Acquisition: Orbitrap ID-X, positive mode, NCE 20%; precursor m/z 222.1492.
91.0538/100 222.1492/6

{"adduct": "[M+H]+", "formula": "C13H19NO2", "precursor_ion": "C13H20NO2+", "fragments": "91.0538 C7H7+", "diagnostic_ions": "91.0538 = benzyl/tropylium", "smiles": "c1cccc(CN(O)C(=O)C(C)(C)CC)c1", "name": "RIPA-56"}
